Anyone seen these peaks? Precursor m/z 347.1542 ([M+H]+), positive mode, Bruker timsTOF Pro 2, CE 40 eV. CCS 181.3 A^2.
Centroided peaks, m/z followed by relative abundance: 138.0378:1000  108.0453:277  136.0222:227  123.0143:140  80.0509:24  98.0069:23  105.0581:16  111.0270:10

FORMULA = C17H22N4O2S
SMILES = CC(C)Oc1ncccc1CNC(=O)NC(c1nccs1)C1CC1
